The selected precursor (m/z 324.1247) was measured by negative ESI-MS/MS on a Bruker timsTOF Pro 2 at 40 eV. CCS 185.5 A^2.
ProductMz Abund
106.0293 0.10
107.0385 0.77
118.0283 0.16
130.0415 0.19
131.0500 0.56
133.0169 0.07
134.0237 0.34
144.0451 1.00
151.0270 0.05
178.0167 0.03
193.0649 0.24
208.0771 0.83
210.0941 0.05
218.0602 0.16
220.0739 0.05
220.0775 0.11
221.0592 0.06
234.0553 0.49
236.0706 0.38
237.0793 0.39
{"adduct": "[M-H]-", "formula": "C19H19NO4", "precursor_ion": "C19H18NO4-", "name": "3-{bicyclo[4.2.0]octa-1,3,5-triene-7-amido}-4-(propan-2-yloxy)benzoic acid", "smiles": "CC(C)Oc1ccc(C(=O)O)cc1NC(=O)C1Cc2ccccc21"}
